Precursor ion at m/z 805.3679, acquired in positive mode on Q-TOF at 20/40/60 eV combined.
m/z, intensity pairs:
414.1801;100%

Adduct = [2M+Na]+
Neutral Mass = 391.1896
Formula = C23H25N3O3
